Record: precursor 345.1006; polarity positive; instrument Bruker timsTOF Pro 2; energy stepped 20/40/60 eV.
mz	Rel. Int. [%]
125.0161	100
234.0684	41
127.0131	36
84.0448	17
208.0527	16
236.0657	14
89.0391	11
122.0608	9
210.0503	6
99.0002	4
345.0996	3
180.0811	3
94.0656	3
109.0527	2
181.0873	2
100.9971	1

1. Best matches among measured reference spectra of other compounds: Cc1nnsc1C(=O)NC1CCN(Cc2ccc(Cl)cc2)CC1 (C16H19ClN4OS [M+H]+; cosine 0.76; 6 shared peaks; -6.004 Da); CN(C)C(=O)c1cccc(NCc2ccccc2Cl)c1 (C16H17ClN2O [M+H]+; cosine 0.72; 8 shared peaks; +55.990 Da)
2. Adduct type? [M+H]+
3. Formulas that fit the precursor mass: C18H17ClN2O3 (+1.6 ppm), C8H18ClFN8O2S (-3.7 ppm), C24H12N2O (-4.8 ppm), C13H15ClF2N6O (-8.9 ppm); 92 CHNOPSFCl formulas within 10 ppm
4. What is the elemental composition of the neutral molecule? C18H17ClN2O3
5. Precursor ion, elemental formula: C18H18ClN2O3+
6. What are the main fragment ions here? 234.0684 C13H13ClNO+, 125.0161 C7H6Cl+, 84.0448 C4H6NO+
7. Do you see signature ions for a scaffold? 125.0161 = chlorobenzyl
8. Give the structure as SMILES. O=C1CCC(C(=O)Nc2ccccc2OCc2cccc(Cl)c2)N1
9. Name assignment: N-{2-[(3-chlorophenyl)methoxy]phenyl}-5-oxopyrrolidine-2-carboxamide
